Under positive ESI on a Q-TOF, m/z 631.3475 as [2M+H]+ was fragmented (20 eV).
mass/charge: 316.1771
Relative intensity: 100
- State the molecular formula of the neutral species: C16H21N5O2
- The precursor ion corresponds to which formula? C32H43N10O4+
